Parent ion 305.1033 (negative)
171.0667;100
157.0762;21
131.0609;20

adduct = [M-H]-
formula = C17H14N4O2
precursor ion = C17H13N4O2-
fragments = 171.0667 C9H7N4-
groups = carboxylic acid, aniline nitrogen, benzene ring, pyridine, pyrimidine
smiles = Cc1ccc(C(=O)O)cc1Nc1nccc(-c2cccnc2)n1
instrument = Orbitrap ID-X
collision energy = NCE 60%
